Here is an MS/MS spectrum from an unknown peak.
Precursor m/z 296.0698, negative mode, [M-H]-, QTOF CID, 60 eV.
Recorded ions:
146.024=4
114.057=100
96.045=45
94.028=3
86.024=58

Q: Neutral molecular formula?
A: C14H16ClNO4
Q: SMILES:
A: COc1ccc(CC(=O)NC2(C(=O)O)CCC2)c(Cl)c1
